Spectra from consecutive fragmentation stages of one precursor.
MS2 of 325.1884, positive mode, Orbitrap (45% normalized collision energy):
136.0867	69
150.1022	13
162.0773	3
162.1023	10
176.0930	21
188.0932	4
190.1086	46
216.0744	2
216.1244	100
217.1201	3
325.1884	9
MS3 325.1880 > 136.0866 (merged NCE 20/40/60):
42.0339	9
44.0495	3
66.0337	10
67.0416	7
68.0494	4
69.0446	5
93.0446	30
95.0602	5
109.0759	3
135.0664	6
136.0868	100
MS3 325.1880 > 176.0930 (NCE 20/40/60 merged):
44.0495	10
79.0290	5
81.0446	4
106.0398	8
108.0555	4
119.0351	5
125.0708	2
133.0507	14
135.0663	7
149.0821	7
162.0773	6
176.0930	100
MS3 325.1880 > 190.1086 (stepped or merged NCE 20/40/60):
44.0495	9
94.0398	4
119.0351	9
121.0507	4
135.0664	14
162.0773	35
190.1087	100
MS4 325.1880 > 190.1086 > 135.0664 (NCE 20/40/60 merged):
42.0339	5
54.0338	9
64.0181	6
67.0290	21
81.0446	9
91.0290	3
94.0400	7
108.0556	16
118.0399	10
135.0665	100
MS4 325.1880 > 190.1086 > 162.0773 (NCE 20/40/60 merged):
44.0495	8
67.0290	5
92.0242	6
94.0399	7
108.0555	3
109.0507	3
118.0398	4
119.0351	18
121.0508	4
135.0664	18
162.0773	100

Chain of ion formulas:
C16H21N8+ -(C9H11N5)-> C7H10N3+
C16H21N8+ -(C8H11N3)-> C8H10N5+
C16H21N8+ -(C7H9N3)-> C9H12N5+ -(C3H5N)-> C6H7N4+
C16H21N8+ -(C7H9N3)-> C9H12N5+ -(C2H4)-> C7H8N5+
ADDUCT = [M+H]+
FORMULA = C16H20N8
SMILES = CCn1cnc2c(N3CCN(c4ccnc(C)n4)CC3)ncnc21
